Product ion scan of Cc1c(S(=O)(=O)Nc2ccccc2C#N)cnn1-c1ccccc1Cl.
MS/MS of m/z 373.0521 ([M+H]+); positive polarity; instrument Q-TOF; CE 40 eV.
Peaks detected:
abundant [over 30%]: 138.011 / 192.045
less abundant [5 to 30%]: 111.000 / 139.008 / 151.019 / 157.076 / 191.038 / 194.047 / 255.000
low abundance [up to 5%]: 117.045 / 118.053 / 130.066 / 140.027 / 156.068 / 164.027 / 177.022
